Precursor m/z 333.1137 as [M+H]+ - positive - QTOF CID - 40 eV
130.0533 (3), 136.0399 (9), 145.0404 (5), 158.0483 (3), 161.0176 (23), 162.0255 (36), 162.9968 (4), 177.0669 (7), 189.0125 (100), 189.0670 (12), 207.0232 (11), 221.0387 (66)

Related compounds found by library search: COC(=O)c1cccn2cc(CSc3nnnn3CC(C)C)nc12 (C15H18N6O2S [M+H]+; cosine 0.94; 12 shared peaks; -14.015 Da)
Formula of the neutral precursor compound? C14H16N6O2S
Fragment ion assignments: 221.0387 C10H9N2O2S+, 207.0232 C9H7N2O2S+, 189.0670 C10H9N2O2+, 189.0125 C9H5N2OS+, 177.0669 C9H9N2O2+, 162.0255 C8H6N2S+, 161.0176 C8H5N2S+, 145.0404 C8H5N2O+
Known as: methyl 2-({[1-(propan-2-yl)-1H-1,2,3,4-tetrazol-5-yl]sulfanyl}methyl)imidazo[1,2-a]pyridine-8-carboxylate
Deduced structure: n1nc(SCc2cn3cccc(C(=O)OC)c3n2)n(C(C)C)n1
